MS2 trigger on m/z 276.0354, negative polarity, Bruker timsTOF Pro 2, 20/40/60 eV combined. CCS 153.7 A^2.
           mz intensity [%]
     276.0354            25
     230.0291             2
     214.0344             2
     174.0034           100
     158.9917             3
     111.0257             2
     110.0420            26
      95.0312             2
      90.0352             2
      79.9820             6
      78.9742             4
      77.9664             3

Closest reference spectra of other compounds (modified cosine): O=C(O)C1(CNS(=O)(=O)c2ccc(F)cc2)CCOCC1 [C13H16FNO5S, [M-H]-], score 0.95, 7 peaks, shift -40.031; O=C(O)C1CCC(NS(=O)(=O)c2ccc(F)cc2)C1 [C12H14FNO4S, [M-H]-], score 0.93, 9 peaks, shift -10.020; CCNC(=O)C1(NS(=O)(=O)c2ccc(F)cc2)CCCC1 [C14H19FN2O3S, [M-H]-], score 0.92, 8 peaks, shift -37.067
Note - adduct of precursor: [M-H]-
Which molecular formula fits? C10H12FNO5S
Annotate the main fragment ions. 174.0034 C6H5FNO2S-; 79.9820 H2NO2S-; 78.9742 HNO2S-
Resolved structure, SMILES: CC(O)(CNS(=O)(=O)c1ccc(F)cc1)C(=O)O
